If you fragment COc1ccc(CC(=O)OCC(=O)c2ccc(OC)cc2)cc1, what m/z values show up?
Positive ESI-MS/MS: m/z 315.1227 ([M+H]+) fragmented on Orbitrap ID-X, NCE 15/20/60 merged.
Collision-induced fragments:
pk 78.0460 0.02 <C6H6+>
pk 91.0538 0.04 <C7H7+>
pk 95.0487 0.03 <C6H7O+>
pk 121.0644 1.00 <C8H9O+>
pk 149.0595 0.14 <C9H9O2+>
pk 167.0702 0.56 <C9H11O3+>
pk 315.1200 0.02
